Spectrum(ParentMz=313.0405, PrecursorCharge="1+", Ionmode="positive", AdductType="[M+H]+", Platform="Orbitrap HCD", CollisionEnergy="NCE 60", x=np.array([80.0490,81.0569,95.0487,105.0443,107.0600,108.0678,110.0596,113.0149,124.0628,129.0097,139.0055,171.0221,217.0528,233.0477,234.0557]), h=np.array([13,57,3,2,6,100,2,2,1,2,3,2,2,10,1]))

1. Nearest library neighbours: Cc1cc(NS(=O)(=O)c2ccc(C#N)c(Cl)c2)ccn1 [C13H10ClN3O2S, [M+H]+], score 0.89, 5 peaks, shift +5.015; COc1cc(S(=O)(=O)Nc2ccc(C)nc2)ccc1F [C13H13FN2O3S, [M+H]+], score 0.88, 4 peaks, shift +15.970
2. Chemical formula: C13H13ClN2O3S
3. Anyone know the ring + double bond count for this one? 8
4. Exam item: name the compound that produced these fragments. 5-chloro-2-methoxy-N-(2-methylpyridin-4-yl)benzene-1-sulfonamide
5. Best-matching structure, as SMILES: O=S(=O)(Nc1ccnc(C)c1)c1cc(Cl)ccc1OC
